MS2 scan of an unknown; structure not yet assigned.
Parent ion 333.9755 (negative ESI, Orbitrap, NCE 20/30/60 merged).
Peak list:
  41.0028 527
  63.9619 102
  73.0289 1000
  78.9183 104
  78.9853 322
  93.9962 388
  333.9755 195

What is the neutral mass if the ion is [M-H]-? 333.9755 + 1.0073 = 334.9828 Da.
Elemental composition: C11H14BrNO4S, +0.3 ppm, RDBE 5.
Main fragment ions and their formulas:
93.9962 CH4NO2S-, loss of C10H9BrO2
78.9853 CH3O2S-, loss of C10H10BrNO2
78.9183 Br-, loss of C11H13NO4S; bromide
73.0289 C3H5O2-, loss of C8H8BrNO2S
63.9619 O2S-, loss of C11H13BrNO2
41.0028 C2HO-, loss of C9H12BrNO3S
Which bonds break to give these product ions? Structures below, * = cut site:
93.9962 *NS(C)(=O)=O
78.9853 *S(C)(=O)=O
73.0289 *CC(=O)OC
Annotation: COC(=O)CC(NS(C)(=O)=O)c1ccc(Br)cc1, C11H14BrNO4S
